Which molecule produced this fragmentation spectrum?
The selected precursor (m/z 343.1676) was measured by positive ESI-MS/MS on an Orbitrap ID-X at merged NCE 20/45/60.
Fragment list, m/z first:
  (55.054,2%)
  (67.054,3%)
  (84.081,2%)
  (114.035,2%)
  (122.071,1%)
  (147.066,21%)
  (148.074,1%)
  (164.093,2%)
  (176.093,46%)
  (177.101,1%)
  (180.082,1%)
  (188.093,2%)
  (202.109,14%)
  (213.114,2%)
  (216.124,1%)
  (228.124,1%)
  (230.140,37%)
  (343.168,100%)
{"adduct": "[M+H]+", "formula": "C17H19FN6O", "groups": "aniline nitrogen, pyridine, pyrrolidine, pyrazole, pyrimidine, aryl fluoride", "smiles": "Cc1nc(N2CCC(COc3ccc(F)cn3)C2)c2cnn(C)c2n1", "name": "2-[(1-{1,6-dimethyl-1H-pyrazolo[3,4-d]pyrimidin-4-yl}pyrrolidin-3-yl)methoxy]-5-fluoropyridine"}
